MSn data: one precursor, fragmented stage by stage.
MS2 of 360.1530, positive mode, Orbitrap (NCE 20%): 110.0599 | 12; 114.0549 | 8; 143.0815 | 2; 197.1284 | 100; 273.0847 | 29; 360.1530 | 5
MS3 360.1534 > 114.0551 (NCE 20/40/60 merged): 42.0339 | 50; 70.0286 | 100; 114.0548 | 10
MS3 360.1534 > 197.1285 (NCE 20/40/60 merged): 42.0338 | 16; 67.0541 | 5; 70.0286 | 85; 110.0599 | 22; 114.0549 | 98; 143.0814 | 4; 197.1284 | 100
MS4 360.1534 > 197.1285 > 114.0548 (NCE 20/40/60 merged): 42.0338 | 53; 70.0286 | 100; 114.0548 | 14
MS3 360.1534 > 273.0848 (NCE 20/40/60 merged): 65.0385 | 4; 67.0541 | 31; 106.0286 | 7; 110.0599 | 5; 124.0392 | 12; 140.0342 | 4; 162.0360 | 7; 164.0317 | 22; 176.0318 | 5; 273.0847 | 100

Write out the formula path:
C16H21F3N3O3+ -(C11H13F3N2O)-> C5H8NO2+
C16H21F3N3O3+ -(C6H4F3NO)-> C10H17N2O2+ -(C5H9N)-> C5H8NO2+
C16H21F3N3O3+ -(C4H9NO)-> C12H12F3N2O2+
ADDUCT	[M+H]+
FORMULA	C16H20F3N3O3
SMILES	O=C(N1CCOCC1)N1CCC(COc2cccc(C(F)(F)F)n2)C1
